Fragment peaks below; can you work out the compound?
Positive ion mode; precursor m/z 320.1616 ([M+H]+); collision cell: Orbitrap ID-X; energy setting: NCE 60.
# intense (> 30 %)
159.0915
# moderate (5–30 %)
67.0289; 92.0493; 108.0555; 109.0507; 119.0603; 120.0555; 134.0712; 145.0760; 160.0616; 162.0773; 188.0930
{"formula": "C17H17N7", "groups": "aniline nitrogen, benzene ring, imidazole, pyrimidine", "smiles": "Cc1cc(N2CC(n3c(C)nc4ccccc43)C2)n2ncnc2n1"}
